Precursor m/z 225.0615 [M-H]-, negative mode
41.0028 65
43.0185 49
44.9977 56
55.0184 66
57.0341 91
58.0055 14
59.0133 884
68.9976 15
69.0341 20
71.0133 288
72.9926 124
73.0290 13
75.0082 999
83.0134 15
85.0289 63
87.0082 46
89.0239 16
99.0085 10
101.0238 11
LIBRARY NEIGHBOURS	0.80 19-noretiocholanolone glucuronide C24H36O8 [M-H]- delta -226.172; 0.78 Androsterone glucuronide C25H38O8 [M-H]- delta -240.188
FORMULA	C7H14O8
FRAGMENTS	85.0289 C4H5O2-, 75.0082 C2H3O3-, 72.9926 C2HO3-, 71.0133 C3H3O2-, 59.0133 C2H3O2-, 57.0341 C3H5O-, 55.0184 C3H3O-, 41.0028 C2HO-
DIAGNOSTIC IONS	59.0133 = acetate or sugar cross-ring ion
CLASS	Organooxygen compounds / Carbohydrates and carbohydrate conjugates
GROUPS	carboxylic acid; alcohol
SMILES	O=C(O)C(O)C(O)C(O)C(O)C(O)CO
NAME	Glucoheptonic acid
INSTRUMENT	Orbitrap ID-X
COLLISION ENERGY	NCE 60%
